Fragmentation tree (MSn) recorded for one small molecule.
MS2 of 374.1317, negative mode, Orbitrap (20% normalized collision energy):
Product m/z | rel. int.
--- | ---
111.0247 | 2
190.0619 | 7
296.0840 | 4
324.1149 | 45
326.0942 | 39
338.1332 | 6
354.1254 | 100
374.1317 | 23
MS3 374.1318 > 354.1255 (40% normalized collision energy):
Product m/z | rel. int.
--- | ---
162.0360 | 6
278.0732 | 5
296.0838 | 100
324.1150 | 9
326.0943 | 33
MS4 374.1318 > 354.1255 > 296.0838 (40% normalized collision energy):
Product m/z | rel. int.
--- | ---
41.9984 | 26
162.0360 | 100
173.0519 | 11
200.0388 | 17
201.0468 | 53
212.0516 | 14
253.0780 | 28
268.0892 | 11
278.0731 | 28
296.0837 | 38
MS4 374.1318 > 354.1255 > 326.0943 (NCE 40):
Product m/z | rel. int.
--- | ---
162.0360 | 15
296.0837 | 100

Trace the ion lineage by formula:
C19H18F2N3O3- -(FH)-> C19H17FN3O3- -(C3H6O)-> C16H11FN3O2-
C19H18F2N3O3- -(FH)-> C19H17FN3O3- -(C2H4)-> C17H13FN3O3-
How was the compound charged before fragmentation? [M-H]-. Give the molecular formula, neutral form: C19H19F2N3O3. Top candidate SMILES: C1(C(=O)NCc2nc3c(c(=O)[nH]2)COCC3)(c2c(F)cccc2F)CCC1.
